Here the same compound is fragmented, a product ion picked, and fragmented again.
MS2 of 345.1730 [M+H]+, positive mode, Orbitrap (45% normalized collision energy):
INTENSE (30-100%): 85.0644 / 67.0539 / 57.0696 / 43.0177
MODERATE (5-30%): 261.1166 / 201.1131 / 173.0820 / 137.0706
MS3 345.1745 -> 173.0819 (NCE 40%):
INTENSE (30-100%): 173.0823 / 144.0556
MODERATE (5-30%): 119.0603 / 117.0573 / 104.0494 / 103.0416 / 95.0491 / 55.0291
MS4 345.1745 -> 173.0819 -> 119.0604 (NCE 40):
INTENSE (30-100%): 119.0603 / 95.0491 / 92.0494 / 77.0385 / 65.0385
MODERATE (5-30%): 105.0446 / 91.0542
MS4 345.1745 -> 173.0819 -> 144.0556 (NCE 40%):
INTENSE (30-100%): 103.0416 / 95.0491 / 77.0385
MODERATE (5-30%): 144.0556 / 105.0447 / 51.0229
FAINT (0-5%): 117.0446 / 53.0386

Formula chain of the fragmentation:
C18H25N4OS+ -(C9H16OS)-> C9H9N4+ -(C2H2N2)-> C7H7N2+
C18H25N4OS+ -(C9H16OS)-> C9H9N4+ -(CH3N)-> C8H6N3+
Question: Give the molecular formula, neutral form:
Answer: C18H24N4OS
Question: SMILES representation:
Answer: CC1CN(c2nnc(-c3ccccc3)n2CC2CCCO2)CCS1
Question: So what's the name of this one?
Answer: 2-methyl-4-{4-[(oxolan-2-yl)methyl]-5-phenyl-4H-1,2,4-triazol-3-yl}thiomorpholine
